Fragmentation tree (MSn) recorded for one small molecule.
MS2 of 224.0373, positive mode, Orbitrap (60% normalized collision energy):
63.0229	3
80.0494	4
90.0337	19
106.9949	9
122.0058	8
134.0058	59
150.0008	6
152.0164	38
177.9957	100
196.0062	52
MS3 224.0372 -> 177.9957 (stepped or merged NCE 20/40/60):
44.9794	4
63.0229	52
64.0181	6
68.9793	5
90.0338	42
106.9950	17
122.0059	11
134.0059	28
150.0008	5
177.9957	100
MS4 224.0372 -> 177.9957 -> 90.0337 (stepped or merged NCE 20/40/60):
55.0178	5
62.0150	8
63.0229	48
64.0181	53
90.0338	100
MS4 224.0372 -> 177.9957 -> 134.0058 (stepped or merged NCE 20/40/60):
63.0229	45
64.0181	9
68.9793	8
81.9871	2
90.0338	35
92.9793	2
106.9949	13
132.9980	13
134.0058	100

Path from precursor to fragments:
C10H10NO3S+ -(C2H6O)-> C8H4NO2S+ -(CO2)-> C7H4NS+
1. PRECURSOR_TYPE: [M+H]+
2. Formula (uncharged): C10H9NO3S
3. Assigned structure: CCOc1ccnc2sc(C(=O)O)cc12
